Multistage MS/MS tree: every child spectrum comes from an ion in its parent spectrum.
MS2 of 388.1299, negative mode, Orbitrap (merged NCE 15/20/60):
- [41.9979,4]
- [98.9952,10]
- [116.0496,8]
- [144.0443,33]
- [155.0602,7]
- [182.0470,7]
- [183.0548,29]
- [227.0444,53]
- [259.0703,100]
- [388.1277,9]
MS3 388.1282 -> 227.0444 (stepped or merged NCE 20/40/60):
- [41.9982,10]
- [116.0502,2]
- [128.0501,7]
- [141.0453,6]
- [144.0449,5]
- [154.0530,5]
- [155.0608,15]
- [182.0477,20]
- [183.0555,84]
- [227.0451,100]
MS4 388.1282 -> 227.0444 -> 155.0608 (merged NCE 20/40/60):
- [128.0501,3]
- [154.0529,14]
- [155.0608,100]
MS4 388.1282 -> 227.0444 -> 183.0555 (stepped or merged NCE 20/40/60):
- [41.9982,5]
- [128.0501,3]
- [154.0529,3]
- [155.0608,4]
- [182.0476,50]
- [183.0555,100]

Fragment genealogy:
C22H18N3O4- -(C10H11NO)-> C12H7N2O3- -(C2O3)-> C10H7N2-
C22H18N3O4- -(C10H11NO)-> C12H7N2O3- -(CO2)-> C11H7N2O-
- Which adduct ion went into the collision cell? [M-H]-
- Deduce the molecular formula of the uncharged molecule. C22H19N3O4
- Structural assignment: O=C(OC)C(Cc1c[nH]c2ccccc12)NC(=O)c1cc(=O)[nH]c2ccccc12
